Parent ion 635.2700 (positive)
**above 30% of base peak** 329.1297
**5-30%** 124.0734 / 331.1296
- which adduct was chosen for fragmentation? [2M+Na]+
- Deduce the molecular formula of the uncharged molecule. C16H22N2O2S
- Proposed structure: S1CCc2ccccc2C1CNC(=O)N1CCCC1CO
- MS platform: Bruker timsTOF Pro 2
- Energy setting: 40 eV
- Collision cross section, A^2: 244.0
